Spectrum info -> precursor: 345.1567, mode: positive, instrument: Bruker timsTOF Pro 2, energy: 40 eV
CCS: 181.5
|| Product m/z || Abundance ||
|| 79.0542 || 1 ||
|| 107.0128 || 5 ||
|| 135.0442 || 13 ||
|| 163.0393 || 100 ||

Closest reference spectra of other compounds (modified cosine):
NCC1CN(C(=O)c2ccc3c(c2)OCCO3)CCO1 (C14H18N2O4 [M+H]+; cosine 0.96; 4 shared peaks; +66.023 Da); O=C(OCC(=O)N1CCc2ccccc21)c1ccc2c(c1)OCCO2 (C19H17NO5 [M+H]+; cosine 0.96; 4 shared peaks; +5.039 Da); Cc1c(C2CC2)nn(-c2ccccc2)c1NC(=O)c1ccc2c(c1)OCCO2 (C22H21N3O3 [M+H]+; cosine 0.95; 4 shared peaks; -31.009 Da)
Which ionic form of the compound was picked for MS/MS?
[M+H]+
Write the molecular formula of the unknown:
C17H20N4O4
Propose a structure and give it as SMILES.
COC1CN(C(=O)c2ccc3c(c2)OCCO3)CC1c1cn(C)nn1
